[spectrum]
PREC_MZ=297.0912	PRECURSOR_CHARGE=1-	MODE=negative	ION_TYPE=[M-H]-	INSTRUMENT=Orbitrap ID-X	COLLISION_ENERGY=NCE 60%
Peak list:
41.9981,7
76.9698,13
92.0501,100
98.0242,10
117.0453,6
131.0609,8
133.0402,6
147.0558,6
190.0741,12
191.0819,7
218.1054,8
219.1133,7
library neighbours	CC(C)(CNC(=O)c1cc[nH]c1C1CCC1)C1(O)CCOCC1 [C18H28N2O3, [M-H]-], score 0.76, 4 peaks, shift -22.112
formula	C13H18N2O4S
fragments	190.0741 C10H10N2O2-, 131.0609 C8H7N2-, 98.0242 C4H4NO2-, 92.0501 C6H6N-, 76.9698 CHO2S-
smiles	O=S(C)(=O)Nc1ccc(C(=O)NCC2(O)CCC2)cc1
